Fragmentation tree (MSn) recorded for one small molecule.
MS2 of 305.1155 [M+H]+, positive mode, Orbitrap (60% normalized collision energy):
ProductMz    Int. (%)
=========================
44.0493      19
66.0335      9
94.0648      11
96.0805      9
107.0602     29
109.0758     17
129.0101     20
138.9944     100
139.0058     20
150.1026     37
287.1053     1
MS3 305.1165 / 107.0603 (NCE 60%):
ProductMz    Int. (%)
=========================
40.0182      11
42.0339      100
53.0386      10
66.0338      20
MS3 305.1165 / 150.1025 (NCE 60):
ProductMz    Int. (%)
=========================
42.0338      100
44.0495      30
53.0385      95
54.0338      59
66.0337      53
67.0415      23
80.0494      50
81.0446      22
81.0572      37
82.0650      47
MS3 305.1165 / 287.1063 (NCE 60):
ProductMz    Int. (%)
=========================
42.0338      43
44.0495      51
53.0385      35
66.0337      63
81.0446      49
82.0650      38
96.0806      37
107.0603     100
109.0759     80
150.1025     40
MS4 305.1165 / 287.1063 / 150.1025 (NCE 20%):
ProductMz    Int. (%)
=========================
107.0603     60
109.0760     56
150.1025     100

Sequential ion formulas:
C15H18ClN4O+, minus C9H11ClN2O gives C6H7N2+
C15H18ClN4O+, minus C7H6ClNO gives C8H12N3+
C15H18ClN4O+, minus H2O gives C15H16ClN4+, minus C7H4ClN gives C8H12N3+
formula: C15H17ClN4O
smiles: Cc1cc(N(C)C)nc(CNC(=O)c2cccc(Cl)c2)n1
